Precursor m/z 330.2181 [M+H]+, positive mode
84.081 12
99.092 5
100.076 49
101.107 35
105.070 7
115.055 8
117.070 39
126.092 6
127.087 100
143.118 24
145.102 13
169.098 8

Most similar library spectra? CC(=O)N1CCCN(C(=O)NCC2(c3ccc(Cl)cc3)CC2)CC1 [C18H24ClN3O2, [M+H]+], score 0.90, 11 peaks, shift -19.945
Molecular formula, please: C19H27N3O2
What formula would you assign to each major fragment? 127.087 C6H11N2O+, 117.070 C9H9+, 100.076 C5H10NO+
How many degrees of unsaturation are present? 8
Propose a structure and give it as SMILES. CC(=O)N1CCCN(C(=O)NCC2(c3ccccc3C)CC2)CC1
Which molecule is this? 4-acetyl-N-{[1-(2-methylphenyl)cyclopropyl]methyl}-1,4-diazepane-1-carboxamide
MS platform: Bruker timsTOF Pro 2
Energy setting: 40 eV
Collision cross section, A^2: 172.4
